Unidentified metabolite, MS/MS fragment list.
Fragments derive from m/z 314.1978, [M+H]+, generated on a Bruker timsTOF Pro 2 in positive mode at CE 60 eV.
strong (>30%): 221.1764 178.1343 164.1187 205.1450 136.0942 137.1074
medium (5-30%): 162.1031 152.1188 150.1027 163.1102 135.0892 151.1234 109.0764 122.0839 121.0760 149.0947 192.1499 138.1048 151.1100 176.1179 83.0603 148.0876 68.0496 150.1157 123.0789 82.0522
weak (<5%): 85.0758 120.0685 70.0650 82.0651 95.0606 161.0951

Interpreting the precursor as [M+H]+ gives M = 314.1978 - 1.0073, i.e. 313.1905 Da.
A 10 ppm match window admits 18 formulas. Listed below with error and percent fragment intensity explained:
C17H23N5O +0.8 ppm, 90%
C14H24FN5O2 -2.8 ppm, 90%
C15H28N3O2P -4.4 ppm, 84%
C16H28ClN3O -5.0 ppm, 76%
C14H27N5OS -9.9 ppm, 90%
Equal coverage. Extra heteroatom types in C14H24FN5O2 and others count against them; C17H23N5O stands (+0.8 ppm, RDBE 9).
With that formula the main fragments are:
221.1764 C12H21N4+, loss of C5H3NO
205.1450 C11H17N4+, loss of C6H7NO
178.1343 C10H16N3+, loss of C7H8N2O
164.1187 C9H14N3+, loss of C8H10N2O
162.1031 C9H12N3+, loss of C8H12N2O
152.1188 C8H14N3+, loss of C9H10N2O
137.1074 C8H13N2+, loss of C9H11N3O
Bond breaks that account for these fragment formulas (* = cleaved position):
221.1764 *N1CCN(c2cc(C)nc(C(C)C)n2)CC1
152.1188 *N(*)c1cc(C)nc(C(C)C)n1
137.1074 *c1cc(C)nc(C(C)C)n1
The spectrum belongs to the C17H23N5O compound Cc1cc(N2CCN(C(=O)c3ccc[nH]3)CC2)nc(C(C)C)n1.
Other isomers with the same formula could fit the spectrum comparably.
